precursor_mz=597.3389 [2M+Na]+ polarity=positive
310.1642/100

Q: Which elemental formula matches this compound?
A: C15H21N5O
Q: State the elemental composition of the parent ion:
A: C30H42N10NaO2+
Q: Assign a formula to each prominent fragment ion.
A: 310.1642 C15H21N5NaO+
Q: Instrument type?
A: Bruker timsTOF Pro 2
Q: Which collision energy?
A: 20 eV
Q: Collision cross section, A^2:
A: 251.7
